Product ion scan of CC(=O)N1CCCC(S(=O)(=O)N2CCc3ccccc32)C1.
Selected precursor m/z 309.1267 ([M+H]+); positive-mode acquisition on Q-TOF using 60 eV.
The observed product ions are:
S (30-100%): 84.081; 118.066; 120.081
M (5-30%): 91.054
W (0-5%): 70.065; 77.039; 86.097; 93.058; 103.054; 117.058; 132.081
